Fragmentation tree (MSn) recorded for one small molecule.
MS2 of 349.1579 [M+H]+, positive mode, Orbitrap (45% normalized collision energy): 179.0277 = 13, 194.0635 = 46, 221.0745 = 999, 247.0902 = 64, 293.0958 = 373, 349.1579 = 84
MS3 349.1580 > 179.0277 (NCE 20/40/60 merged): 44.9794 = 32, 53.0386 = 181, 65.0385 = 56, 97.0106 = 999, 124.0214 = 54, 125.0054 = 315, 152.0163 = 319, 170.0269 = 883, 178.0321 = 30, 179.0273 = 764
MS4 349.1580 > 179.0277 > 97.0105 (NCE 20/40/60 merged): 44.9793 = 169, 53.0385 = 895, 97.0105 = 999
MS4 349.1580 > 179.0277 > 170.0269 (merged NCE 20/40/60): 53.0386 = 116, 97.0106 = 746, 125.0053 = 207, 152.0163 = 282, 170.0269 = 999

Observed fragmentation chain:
C18H25N2O3S+ -(C10H18O2)-> C8H7N2OS+
{"formula": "C18H24N2O3S", "smiles": "CCCCOC(=O)C(C)n1cnc2sc3c(c2c1=O)CCC(C)C3"}
